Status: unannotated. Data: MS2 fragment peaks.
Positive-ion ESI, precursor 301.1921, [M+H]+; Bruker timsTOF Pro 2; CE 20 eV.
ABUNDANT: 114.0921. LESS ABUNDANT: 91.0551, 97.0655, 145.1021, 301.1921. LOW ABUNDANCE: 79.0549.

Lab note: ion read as [M+H]+, so M = 301.1921 - 1.0073 = 300.1848 Da.
19 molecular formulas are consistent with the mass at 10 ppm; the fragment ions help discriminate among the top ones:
C11H24N8S +1.2 ppm, 100%
C18H24N2O2 +3.5 ppm, 100%
C13H22F2N6 -8.6 ppm, 100%
C11H21FN8O +8.6 ppm, 100%
Tied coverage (C18H24N2O2 / C11H24N8S). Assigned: C18H24N2O2 | +3.5 ppm | RDBE 8
Observed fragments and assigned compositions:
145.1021 C11H13+, loss of C7H12N2O2
114.0921 C6H12NO+, loss of C12H13NO
97.0655 C6H9O+, loss of C12H16N2O
91.0551 C7H7+, loss of C11H18N2O2; benzyl/tropylium
Candidate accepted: c1(C(NC(=O)NC2CC3CCC2O3)C2CCC2)ccccc1, C18H24N2O2.
